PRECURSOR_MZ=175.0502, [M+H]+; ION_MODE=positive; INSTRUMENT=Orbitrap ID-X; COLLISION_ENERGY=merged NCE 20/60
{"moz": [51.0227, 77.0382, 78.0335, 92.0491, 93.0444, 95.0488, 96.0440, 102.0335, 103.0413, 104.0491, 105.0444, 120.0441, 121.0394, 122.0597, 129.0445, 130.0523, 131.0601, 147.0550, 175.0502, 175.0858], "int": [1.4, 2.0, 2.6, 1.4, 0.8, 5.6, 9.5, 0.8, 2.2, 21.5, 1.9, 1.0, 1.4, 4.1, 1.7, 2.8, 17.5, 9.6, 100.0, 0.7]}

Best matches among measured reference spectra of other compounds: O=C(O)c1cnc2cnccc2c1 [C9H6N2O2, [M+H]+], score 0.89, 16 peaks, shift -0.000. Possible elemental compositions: C9H6N2O2 (0.0 ppm), C6H10ClF3 (+3.5 ppm), C4H7ClN6 (+4.9 ppm). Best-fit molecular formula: C9H6N2O2. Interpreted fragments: 147.0550 C8H7N2O+; 131.0601 C8H7N2+. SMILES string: O=C(O)c1ccnc2ncccc12.
